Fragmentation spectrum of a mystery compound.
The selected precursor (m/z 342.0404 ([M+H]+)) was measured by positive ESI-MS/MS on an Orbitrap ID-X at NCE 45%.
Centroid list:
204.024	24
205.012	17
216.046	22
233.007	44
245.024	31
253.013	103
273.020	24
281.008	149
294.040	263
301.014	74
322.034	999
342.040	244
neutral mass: 341.0333
neutral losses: FH (hydrogen fluoride) to 322.034
formula: C15H10F3NO3S
smiles: Cc1nc(-c2c(C(F)(F)F)oc3cc(O)cc(C)c3c2=O)cs1
